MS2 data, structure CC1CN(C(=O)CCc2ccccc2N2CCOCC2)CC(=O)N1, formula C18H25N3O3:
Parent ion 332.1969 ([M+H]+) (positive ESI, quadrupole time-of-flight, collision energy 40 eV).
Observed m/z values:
30-100%: [146.0968 [C10H12N+], 174.0917 [C11H12NO+], 176.1073 [C11H14NO+], 218.1181 [C13H16NO2+]]
5-30%: [132.0810 [C9H10N+], 144.0809 [C10H10N+], 190.0865 [C11H12NO2+], 190.1233 [C12H16NO+]]
Collision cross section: 179.6
